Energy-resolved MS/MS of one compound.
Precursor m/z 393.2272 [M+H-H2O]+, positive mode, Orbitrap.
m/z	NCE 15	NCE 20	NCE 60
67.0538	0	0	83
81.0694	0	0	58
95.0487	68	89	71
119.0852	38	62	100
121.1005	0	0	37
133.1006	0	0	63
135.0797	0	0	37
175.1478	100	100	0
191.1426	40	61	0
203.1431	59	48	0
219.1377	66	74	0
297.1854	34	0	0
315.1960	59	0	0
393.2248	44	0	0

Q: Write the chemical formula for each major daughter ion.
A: 315.1960 C20H27O3+, 297.1854 C20H25O2+, 219.1377 C14H19O2+, 203.1431 C14H19O+, 191.1426 C13H19O+, 135.0797 C9H11O+, 133.1006 C10H13+, 121.1005 C9H13+
Q: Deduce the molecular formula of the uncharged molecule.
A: C22H34O7
Q: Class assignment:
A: Lipids and lipid-like molecules > Prenol lipids
Q: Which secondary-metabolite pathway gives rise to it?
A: Terpenoids > Diterpenoids > Labdane diterpenoids
Q: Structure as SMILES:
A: O=C(C)OC1C(O)C2(C)OC(C)(C=C)CC(=O)C2(O)C2(C)C(O)CCC(C)(C)C12
Q: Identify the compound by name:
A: Isoforskolin
Q: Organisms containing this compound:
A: Excoecaria cochinchinensis
